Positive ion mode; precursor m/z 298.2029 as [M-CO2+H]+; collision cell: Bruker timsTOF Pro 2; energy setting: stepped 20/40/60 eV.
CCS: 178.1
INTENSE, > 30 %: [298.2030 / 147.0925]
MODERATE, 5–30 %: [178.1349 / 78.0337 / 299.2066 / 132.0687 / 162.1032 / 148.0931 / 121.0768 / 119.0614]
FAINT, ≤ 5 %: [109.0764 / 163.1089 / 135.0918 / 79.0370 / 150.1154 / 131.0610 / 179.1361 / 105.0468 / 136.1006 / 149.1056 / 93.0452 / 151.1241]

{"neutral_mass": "341.1852", "precursor_ion": "C17H24N5+", "fragments": "178.1349 C10H16N3+, 162.1032 C9H12N3+, 147.0925 C9H11N2+, 132.0687 C8H8N2+, 78.0337 C5H4N+", "formula": "C18H23N5O2", "rdbe": "10", "groups": "urea, pyridine, morpholine", "smiles": "CC(NC(=O)NCc1ccc(N2CCOCC2)nc1)c1ccccn1"}
